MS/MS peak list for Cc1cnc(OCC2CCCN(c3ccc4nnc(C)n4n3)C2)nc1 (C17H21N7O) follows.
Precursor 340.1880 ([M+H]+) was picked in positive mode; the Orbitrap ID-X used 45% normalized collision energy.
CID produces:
Dominant	176.0931 [C8H10N5+]
Intermediate	162.0774 [C7H8N5+] 230.1404 [C12H16N5+]
Minor	81.0698 [C6H9+] 111.0553 [C5H7N2O+] 150.0775 [C6H8N5+] 202.1089 [C10H12N5+] 340.1880 [C17H22N7O+]
